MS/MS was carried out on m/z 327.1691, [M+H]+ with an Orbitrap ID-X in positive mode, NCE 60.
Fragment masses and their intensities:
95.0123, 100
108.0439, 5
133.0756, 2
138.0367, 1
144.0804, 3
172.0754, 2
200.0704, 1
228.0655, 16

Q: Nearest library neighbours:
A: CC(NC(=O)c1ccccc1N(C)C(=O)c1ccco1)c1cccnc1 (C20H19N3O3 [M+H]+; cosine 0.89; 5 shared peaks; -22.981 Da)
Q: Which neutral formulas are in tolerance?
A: C14H23ClN6O (-1.1 ppm), C9H20F2N8O3 (-2.5 ppm), C13H27ClN2O5 (+3.0 ppm), C19H22N2O3 (-3.7 ppm); 20 CHNOPSFCl formulas within 5 ppm
Q: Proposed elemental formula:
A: C19H22N2O3
Q: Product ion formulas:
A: 228.0655 C13H10NO3+, 144.0804 C10H10N+, 108.0439 C6H6NO+, 95.0123 C5H3O2+
Q: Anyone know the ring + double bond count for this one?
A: 10
Q: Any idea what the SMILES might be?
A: CN(C(=O)c1ccco1)c1ccccc1C(=O)NC1CCCCC1
